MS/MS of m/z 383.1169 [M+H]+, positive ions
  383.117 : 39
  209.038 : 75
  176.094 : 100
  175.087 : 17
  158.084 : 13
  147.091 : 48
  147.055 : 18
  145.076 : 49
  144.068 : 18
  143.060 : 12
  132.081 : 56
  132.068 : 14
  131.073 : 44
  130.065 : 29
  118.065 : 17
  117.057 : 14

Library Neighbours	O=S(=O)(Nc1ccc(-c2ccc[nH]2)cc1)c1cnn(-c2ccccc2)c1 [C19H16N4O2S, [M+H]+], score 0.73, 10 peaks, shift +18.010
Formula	C19H18N4O3S
Fragments	209.038 C9H9N2O2S+; 176.094 C10H12N2O+; 132.081 C9H10N+
Smiles	O=C1CCCc2cc(NS(=O)(=O)c3cnn(-c4ccccc4)c3)ccc2N1
Instrument	Orbitrap ID-X, MSn scans merged into one pseudo-MS2
Collision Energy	NCE 20/40/45/60 merged
